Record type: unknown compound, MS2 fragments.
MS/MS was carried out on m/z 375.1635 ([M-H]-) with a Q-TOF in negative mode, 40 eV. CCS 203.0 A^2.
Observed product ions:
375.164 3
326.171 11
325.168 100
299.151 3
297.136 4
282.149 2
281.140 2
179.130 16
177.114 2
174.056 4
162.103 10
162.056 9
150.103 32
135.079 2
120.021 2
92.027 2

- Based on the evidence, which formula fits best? C19H22F2N4O2
- SMILES: CCc1nc(C2CCN(C(=O)c3ccc(OC4CC4(F)F)cc3)CC2)n[nH]1
- What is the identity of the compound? 1-[4-(2,2-difluorocyclopropoxy)benzoyl]-4-(5-ethyl-1H-1,2,4-triazol-3-yl)piperidine
